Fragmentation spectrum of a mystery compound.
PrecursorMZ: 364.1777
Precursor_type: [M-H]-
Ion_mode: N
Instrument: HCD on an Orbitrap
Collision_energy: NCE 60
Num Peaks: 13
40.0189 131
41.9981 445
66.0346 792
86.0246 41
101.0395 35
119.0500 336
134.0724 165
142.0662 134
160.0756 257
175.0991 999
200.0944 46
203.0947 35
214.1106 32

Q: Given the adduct [M-H]-, what is the neutral mass? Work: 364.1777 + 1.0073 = 365.1850 Da.
Within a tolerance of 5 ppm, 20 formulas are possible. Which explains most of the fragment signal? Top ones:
C20H23N5O2 -0.5 ppm, 100%
C11H25FN9O2P -0.8 ppm, 96%
C15H23F4N5O +3.0 ppm, 93%
C17H24FN5O3 -3.7 ppm, 100%
Fragment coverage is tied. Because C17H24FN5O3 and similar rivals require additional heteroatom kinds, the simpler C20H23N5O2 is chosen (-0.5 ppm; RDBE 12).
MS2 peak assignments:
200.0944 C10H10N5-, loss of C10H12O2
175.0991 C9H11N4-, loss of C11H11NO2
160.0756 C8H8N4-, loss of C12H14NO2
142.0662 C10H8N-, loss of C10H14N4O2
134.0724 C7H8N3-, loss of C13H14N2O2
119.0500 C8H7O-, loss of C12H15N5O
66.0346 C4H4N-, loss of C16H18N4O2
41.9981 CNO-, loss of C19H22N4O; cyanate
40.0189 C2H2N-, loss of C18H20N4O2
Here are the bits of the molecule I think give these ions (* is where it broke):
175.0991 *c1cc(-c2c(C)nn(C)c2C)n[nH]1
Candidate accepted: Cc1nn(C)c(C)c1-c1cc(C(=O)N2CCOC(c3ccccc3)C2)[nH]n1, C20H23N5O2.
